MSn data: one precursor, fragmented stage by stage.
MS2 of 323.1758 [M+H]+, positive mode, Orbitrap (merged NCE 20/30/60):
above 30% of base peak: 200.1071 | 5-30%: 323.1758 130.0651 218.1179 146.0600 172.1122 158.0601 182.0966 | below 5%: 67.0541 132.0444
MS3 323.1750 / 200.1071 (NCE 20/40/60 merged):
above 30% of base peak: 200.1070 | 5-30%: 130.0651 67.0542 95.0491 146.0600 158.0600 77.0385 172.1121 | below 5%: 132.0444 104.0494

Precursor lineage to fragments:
C20H23N2O2+, minus C7H9NO gives C13H14NO+
FORMULA: C20H22N2O2
SMILES: COc1ccccc1NC(=O)c1ccccc1N=C1CCCCC1
NAME: 2-(cyclohexylideneamino)-N-(2-methoxyphenyl)benzamide
